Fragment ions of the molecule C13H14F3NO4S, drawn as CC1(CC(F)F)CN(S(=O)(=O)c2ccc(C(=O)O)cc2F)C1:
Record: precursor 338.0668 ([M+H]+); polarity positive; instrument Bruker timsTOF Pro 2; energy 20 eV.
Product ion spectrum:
96.081 5
119.067 6
134.080 6
139.020 3
202.982 100
203.990 5
208.076 3
232.009 77
233.070 3
338.067 73
